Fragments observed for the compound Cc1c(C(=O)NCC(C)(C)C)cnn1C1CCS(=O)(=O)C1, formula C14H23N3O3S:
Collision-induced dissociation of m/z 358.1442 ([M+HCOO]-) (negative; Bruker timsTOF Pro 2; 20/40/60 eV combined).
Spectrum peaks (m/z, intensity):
81.0452 21 C4H5N2-
178.0507 2
194.1292 100 C10H16N3O-
290.1024 11
312.1381 20 C14H22N3O3S-
358.1436 36
